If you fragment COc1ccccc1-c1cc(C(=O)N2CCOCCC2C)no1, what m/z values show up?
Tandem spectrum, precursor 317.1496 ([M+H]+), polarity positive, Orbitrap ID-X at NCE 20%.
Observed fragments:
large	245.092 [C13H13N2O3+], 263.102 [C13H15N2O4+]
medium	44.049 [C2H6N+], 88.039 [C3H6NO2+], 100.039 [C4H6NO2+], 135.044, 142.086 [C7H12NO2+], 317.150 [C17H21N2O4+]
small	55.054 [C4H7+], 70.029 [C3H4NO+], 160.075 [C10H10NO+], 176.070 [C10H10NO2+], 220.060, 275.103 [C14H15N2O4+]
